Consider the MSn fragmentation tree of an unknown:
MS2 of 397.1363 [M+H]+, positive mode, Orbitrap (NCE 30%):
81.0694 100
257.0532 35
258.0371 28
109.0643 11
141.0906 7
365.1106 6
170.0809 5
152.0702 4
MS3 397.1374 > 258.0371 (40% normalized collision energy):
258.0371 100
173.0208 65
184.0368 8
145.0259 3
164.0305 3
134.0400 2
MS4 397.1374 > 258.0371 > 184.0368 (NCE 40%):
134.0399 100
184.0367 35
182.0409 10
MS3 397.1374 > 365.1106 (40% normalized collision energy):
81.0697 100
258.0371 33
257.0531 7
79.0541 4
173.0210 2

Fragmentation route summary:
C19H20F3N2O4+ -(CH4O)-> C18H16F3N2O3+
1. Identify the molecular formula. C19H19F3N2O4
2. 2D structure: c1(-c2ccccc2C(F)(F)F)cc(C(=O)NC2CCC(C(=O)OC)CC2)no1
